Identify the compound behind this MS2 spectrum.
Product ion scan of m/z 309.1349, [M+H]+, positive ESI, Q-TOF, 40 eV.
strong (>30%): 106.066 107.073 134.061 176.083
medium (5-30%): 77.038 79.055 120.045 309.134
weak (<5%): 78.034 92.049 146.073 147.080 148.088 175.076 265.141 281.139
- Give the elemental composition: C17H16N4O2
- Predicted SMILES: Cc1ccc(C(=O)Oc2ccc(-c3ncn(C)n3)cc2)c(C)n1
